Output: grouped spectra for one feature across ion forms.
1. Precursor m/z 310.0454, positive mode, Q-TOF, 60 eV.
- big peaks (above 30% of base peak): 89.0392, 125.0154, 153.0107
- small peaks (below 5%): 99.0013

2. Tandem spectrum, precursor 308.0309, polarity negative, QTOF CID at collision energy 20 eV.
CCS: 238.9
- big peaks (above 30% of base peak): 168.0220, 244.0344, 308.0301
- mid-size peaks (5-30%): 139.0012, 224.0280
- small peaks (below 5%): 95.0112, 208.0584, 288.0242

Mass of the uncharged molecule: 309.0381 from 310.0454 as [M+H]+; 309.0382 from 308.0309 as [M-H]-.
1. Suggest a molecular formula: C12H11ClF3NO3
2. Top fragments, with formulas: from the [M+H]+ precursor, 153.0107 C8H6ClO+, 125.0154 C7H6Cl+
3. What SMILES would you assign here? Cc1cccc(C(=O)NC(CC(=O)O)C(F)(F)F)c1Cl
